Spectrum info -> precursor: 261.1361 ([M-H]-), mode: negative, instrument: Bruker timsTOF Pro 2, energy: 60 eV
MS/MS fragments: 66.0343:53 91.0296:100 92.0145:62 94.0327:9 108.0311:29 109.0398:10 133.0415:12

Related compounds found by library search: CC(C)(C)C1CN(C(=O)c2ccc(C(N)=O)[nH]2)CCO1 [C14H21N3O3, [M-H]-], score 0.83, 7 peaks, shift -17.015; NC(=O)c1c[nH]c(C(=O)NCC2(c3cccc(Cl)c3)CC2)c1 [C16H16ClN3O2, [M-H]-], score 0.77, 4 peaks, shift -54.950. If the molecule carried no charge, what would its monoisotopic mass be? 262.1430. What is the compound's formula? C13H18N4O2. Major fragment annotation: 109.0398 C5H5N2O-, 108.0311 C5H4N2O-, 92.0145 C5H2NO-, 91.0296 C5H3N2-, 66.0343 C4H4N-. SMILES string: NC(=O)c1ccc(C(=O)NC2(C3CCNC3)CC2)[nH]1. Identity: N2-[1-(pyrrolidin-3-yl)cyclopropyl]-1H-pyrrole-2,5-dicarboxamide.
